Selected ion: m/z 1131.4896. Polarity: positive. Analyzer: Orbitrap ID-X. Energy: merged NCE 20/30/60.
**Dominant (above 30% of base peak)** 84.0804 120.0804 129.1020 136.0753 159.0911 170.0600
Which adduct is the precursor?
[M+H]+
Candidate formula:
C57H70N12O9S2
Please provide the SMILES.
CC(C)C1NC(=O)C(CCCCN)NC(=O)C(Cc2c[nH]c3ccccc23)NC(=O)C(Cc2ccc(O)cc2)NC(=O)C(NC(=O)C(N)Cc2ccccc2)CSSCC(C(=O)NC(Cc2c[nH]c3ccccc23)C(N)=O)NC1=O
Record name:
Vapreotide
